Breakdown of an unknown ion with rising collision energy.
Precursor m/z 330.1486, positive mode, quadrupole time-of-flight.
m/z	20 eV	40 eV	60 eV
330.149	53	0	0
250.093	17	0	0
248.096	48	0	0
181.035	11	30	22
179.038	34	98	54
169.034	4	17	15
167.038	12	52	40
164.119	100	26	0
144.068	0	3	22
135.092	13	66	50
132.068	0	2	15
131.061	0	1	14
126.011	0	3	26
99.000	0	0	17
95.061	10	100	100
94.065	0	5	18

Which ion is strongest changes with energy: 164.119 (C9H14N3+) at the low end, 95.061 (C5H7N2+) at the high end.
1. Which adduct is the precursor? [M+H]+
2. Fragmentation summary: 248.096 C13H15ClN3+, 179.038 C9H8ClN2+, 167.038 C8H8ClN2+, 164.119 C9H14N3+, 144.068 C9H8N2+, 135.092 C8H11N2+, 132.068 C8H8N2+, 131.061 C8H7N2+
3. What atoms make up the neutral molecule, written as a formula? C17H20ClN5
4. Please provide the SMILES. Cn1cc(C2CCCN2Cc2nc3cc(Cl)ccc3n2C)cn1
